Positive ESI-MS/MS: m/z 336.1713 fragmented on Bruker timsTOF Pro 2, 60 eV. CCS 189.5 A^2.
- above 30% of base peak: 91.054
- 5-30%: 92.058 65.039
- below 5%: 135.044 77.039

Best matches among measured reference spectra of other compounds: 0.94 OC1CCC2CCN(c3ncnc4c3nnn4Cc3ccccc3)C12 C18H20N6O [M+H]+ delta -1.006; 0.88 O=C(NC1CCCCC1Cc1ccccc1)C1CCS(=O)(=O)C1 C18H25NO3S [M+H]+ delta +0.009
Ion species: [M+H]+
Candidate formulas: C12H23ClFN7O (+1.1 ppm), C8H24F2N7O3P (-1.8 ppm), C20H21N3O2 (+1.9 ppm), C12H25F4N3OS (-4.2 ppm), C15H22ClN7 (+4.5 ppm); 36 CHNOPSFCl formulas within 10 ppm
Candidate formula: C20H21N3O2
Fingerprint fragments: 135.044 = methylenedioxybenzyl or methoxybenzoyl, 91.054 = benzyl/tropylium, 77.039 = phenyl
Identify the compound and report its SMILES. COc1ccc(C(=O)N(C)Cc2cnn(Cc3ccccc3)c2)cc1
